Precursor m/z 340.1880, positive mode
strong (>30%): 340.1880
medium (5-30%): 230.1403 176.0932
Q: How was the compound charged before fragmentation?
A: [M+H]+
Q: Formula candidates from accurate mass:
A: C17H21N7O (-0.1 ppm), C14H30NO6P (-1.0 ppm), C16H31ClFNOS (+2.5 ppm); 18 CHNOPSFCl formulas within 5 ppm
Q: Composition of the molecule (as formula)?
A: C17H21N7O
Q: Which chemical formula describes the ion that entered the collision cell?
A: C17H22N7O+
Q: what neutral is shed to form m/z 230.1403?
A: C5H6N2O
Q: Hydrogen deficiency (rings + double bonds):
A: 11
Q: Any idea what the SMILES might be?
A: Cc1cnc(OCC2CCCN(c3ccc4nnc(C)n4n3)C2)nc1
Q: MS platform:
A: Orbitrap ID-X
Q: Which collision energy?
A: 20% (normalized)
